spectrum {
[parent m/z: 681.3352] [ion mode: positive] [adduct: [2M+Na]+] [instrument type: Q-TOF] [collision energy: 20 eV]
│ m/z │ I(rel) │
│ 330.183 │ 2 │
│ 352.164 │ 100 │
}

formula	C18H23N3O3
precursor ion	C36H46N6NaO6+
